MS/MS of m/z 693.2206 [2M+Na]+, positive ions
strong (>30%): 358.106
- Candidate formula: C20H17NO4
- Which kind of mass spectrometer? Bruker timsTOF Pro 2
- CE: 40 eV
- CCS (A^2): 250.0
